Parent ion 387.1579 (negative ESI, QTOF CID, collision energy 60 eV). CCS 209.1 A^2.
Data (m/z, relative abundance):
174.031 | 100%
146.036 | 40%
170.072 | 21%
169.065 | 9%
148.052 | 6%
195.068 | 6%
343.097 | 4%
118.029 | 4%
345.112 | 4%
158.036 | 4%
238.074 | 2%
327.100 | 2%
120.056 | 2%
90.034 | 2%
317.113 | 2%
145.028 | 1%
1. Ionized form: [M-H]-
2. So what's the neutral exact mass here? 388.1648
3. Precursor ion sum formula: C21H19N6O2-
4. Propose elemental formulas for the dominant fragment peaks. 174.031 C8H4N3O2-, 170.072 C10H8N3-, 146.036 C7H4N3O-
5. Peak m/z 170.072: C10H8N3-
6. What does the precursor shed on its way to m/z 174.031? C13H15N3
7. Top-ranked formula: C21H20N6O2
8. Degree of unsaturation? 15
9. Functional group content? amide, aniline nitrogen, benzene ring, furan, pyrazole, pyrimidine
10. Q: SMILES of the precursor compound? c1(Nc2ccc(C(=O)Nc3cc(-c4ccco4)nn3C(C)C)cc2)ncccn1
